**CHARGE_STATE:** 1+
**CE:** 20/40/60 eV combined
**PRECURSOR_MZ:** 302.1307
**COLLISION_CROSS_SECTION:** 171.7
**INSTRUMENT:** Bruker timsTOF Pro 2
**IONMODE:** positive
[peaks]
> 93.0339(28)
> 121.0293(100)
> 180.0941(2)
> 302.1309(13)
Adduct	[M+H]+
Neutral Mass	301.1227
Formula	C16H16FN3O2
Smiles	Fc1cccc(N2CCN(C(=O)c3cccc(O)c3)CC2)n1
